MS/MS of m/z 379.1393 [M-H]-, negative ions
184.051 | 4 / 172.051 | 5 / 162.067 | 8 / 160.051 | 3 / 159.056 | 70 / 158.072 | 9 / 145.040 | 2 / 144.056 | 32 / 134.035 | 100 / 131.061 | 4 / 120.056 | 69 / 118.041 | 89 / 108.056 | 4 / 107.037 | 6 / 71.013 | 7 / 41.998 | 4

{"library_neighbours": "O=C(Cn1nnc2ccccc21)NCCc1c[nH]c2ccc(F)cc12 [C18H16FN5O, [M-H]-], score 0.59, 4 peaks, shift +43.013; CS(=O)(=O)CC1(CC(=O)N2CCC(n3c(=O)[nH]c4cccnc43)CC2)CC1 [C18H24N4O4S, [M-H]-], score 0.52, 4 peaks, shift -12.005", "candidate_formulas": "C15H20F4N4O3 (-1.5 ppm), C12H24N6O6S (-3.2 ppm), C20H20N4O4 (-4.9 ppm); 54 CHNOPSFCl formulas within 5 ppm", "formula": "C20H20N4O4", "diagnostic_ions": "41.998 = cyanate", "smiles": "COc1ccccc1N1CC(C(=O)N2CCC(=O)Nc3ccncc32)CC1=O", "instrument": "Orbitrap ID-X", "collision_energy": "NCE 60"}
